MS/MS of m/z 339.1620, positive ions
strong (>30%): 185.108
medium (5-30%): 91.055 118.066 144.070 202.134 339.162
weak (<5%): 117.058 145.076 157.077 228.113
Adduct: [M+H]+
Neutral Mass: 338.1543
Candidate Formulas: C19H19FN4O (+1.3 ppm), C9H20F2N10S (-4.1 ppm), C14H25F2N2O3P (-7.0 ppm); 49 CHNOPSFCl formulas within 10 ppm
Formula: C19H19FN4O
Precursor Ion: C19H20FN4O+
Smiles: CCC(NC(=O)Nc1ccc(F)cc1)c1nc(-c2ccccc2)c[nH]1
Name: 1-(4-fluorophenyl)-3-[1-(4-phenyl-1H-imidazol-2-yl)propyl]urea
Instrument: Bruker timsTOF Pro 2
Collision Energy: stepped 20/40/60 eV
Ccs: 185.9
